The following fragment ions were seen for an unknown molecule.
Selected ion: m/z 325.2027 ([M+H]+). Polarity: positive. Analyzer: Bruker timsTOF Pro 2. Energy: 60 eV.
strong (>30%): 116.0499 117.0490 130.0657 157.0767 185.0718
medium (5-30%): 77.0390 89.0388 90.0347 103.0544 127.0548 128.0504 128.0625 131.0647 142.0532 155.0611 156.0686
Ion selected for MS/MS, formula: C19H25N4O+. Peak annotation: 185.0718 C11H9N2O+, 157.0767 C10H9N2+, 116.0499 C8H6N+. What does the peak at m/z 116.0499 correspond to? C8H6N+. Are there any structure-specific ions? 77.0390 = phenyl. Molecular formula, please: C19H24N4O. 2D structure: Cc1ccnn1-c1ccc(C(=O)NC2CCN(C3CC3)CC2)cc1.
